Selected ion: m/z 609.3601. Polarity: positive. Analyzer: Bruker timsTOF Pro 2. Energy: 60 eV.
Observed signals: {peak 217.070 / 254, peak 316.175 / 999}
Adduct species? [2M+Na]+. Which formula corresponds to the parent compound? C14H23N5O2. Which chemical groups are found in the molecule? urea, pyrrolidine. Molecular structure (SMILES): [nH]1c(CNC(=O)N2CCC(C)(C)C2)nnc1C1CCCO1.
